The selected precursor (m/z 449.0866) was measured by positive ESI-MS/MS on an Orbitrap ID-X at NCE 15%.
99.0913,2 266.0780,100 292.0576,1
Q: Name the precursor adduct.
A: [M+H]+
Q: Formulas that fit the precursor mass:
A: C16H26ClFO7S2 (+0.2 ppm), C20H21ClN4O2S2 (-0.3 ppm), C17H25Cl2F2O5P (+1.9 ppm); 194 CHNOPSFCl formulas within 5 ppm
Q: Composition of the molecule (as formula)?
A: C20H21ClN4O2S2
Q: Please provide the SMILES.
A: COc1ccc(Cl)cc1NC(=O)N1CCN(Cc2nc(-c3cccs3)cs2)CC1
